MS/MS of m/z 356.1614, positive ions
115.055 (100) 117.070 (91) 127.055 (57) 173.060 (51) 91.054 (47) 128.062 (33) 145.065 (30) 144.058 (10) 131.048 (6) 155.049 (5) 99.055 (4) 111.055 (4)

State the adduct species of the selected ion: [M+H]+
Neutral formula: C19H21N3O4
Propose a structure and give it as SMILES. CCc1c(C(=O)NC2COCC2Oc2cnn(C)c2)oc2ccccc12
MS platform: Bruker timsTOF Pro 2
CE: 60 eV
CCS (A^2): 184.2
